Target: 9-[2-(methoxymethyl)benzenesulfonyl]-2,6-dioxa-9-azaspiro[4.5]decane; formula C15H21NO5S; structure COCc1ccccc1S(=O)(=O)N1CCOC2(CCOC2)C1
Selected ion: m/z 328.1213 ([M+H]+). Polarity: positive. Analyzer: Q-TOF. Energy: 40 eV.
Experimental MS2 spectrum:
86.0603:34; 91.0548:1000; 109.0111:146; 111.0271:35; 112.0763:68; 117.0576:38; 125.0060:45; 131.0862:29; 137.0063:31; 139.0213:25; 140.0709:72; 141.0781:37; 153.0010:41; 155.0167:111; 185.0274:106; 196.0433:87
